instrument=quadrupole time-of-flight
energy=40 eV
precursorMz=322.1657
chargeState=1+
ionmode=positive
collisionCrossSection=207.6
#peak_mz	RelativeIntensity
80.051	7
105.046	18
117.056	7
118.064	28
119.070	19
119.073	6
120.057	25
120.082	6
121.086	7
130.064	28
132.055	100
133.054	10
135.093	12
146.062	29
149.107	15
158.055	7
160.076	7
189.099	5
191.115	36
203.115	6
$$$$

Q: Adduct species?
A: [M+H]+
Q: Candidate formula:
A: C18H19N5O
Q: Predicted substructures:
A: lactam, aniline nitrogen, nitrile, pyridine
Q: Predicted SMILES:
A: CCN1C(=O)CC(CNc2ccncc2C#N)C1c1cccnc1
